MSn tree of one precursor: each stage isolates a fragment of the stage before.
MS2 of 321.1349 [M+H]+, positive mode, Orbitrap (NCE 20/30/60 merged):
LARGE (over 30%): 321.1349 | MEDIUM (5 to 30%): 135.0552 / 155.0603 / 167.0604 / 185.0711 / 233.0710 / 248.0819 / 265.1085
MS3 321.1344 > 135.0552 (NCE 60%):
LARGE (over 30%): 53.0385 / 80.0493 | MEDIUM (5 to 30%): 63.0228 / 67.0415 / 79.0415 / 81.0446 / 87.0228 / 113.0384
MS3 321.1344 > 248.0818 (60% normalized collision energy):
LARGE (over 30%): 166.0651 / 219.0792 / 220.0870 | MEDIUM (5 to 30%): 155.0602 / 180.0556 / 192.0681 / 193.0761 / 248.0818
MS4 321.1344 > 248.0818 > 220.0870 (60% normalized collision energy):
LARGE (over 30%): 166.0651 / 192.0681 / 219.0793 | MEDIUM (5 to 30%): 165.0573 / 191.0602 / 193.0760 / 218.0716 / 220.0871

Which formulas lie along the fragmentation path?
C18H17N4O2+ -(C11H10N2O)-> C7H7N2O+
C18H17N4O2+ -(C3H7NO)-> C15H10N3O+ -(CO)-> C14H10N3+
formula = C18H16N4O2
smiles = c1ccoc1C1=NN(C(=O)CC)C(c2ccc3nccnc3c2)C1
